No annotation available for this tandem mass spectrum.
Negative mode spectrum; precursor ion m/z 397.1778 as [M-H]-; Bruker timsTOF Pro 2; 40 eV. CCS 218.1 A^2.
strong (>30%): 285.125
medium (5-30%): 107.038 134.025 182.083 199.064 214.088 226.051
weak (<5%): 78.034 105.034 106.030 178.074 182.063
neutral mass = 398.1842
precursor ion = C22H25N2O5-
fragments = 285.125 C16H17N2O3-; 226.051 C13H8NO3-; 107.038 C6H5NO-
formula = C22H26N2O5
rdbe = 11
groups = amide, methoxy, benzene ring
smiles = COc1ccccc1Oc1ccc(NC(=O)C(C)NC(=O)C2CCOCC2)cc1
name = N-[4-(2-methoxyphenoxy)phenyl]-2-[(oxan-4-yl)formamido]propanamide
